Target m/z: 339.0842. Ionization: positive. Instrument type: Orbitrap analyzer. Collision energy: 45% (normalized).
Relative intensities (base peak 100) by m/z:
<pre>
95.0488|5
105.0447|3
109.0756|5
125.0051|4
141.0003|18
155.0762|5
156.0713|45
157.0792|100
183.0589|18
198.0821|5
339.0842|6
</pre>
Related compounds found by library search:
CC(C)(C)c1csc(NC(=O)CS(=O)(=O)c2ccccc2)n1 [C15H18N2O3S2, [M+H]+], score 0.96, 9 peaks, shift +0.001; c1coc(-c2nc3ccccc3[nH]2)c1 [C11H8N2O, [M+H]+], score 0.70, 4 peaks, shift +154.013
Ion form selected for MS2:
[M+H]+
Based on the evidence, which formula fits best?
C15H18N2O3S2
Write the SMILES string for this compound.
CCOC(=O)CCCSc1nc2sc3c(c2c(=O)[nH]1)CCC3
